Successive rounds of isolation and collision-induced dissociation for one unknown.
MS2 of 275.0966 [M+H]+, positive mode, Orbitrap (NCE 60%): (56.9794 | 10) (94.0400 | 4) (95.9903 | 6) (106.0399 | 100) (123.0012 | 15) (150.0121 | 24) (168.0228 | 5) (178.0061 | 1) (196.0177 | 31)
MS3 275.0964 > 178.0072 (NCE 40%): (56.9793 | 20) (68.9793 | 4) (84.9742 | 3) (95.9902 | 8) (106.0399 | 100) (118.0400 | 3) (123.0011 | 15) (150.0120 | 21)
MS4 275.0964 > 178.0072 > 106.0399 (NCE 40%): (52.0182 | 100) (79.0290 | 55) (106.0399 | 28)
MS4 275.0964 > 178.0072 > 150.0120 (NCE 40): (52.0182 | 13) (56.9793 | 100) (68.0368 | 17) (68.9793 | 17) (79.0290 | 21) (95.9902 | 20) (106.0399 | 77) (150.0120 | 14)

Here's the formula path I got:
C13H15N4OS+ -(C6H11N)-> C7H4N3OS+ -(CO)-> C6H4N3S+
Elemental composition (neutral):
C13H14N4OS
Which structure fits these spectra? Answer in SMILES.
C=CCN(C(=O)c1csc(-c2cnc[nH]2)n1)C1CC1
